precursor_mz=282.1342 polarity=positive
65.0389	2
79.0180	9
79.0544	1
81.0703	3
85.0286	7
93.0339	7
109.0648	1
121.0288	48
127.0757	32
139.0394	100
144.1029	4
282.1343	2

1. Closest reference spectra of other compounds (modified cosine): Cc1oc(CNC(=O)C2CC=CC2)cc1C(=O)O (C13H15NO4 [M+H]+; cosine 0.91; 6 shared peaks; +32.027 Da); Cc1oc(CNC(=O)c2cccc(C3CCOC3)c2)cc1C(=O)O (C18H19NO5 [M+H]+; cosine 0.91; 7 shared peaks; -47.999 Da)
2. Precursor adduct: [M+H]+
3. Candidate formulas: C10H15F4N5 (+2.0 ppm), C14H19NO5 (+2.1 ppm), C15H15N5O (-2.6 ppm), C9H20ClN5O3 (+5.2 ppm), C13H20N3O2P (-8.5 ppm); 16 CHNOPSFCl formulas within 10 ppm
4. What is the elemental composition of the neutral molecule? C14H19NO5
5. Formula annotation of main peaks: 139.0394 C7H7O3+, 127.0757 C7H11O2+, 121.0288 C7H5O2+, 93.0339 C6H5O+, 79.0180 C5H3O+
6. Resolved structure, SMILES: Cc1oc(CNC(=O)CCC2CCCO2)cc1C(=O)O
7. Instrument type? Bruker timsTOF Pro 2
8. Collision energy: stepped 20/40/60 eV
9. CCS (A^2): 170.9
